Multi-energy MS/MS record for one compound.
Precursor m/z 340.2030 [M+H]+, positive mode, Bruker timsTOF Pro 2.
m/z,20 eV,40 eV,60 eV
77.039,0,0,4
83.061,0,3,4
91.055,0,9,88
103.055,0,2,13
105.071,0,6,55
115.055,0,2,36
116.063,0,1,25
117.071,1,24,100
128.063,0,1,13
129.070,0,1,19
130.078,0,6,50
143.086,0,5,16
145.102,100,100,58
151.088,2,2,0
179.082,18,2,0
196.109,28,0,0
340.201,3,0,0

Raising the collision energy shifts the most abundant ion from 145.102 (C11H13+) to 117.071 (C9H9+).
Fragments: 196.109 C9H14N3O2+, 179.082 C9H11N2O2+, 145.102 C11H13+, 143.086 C11H11+, 130.078 C10H10+, 129.070 C10H9+, 128.063 C10H8+, 117.071 C9H9+
Formula: C20H25N3O2
Smiles: O=C(CCCc1nc(C2CC2)no1)NC1CCCCc2ccccc21
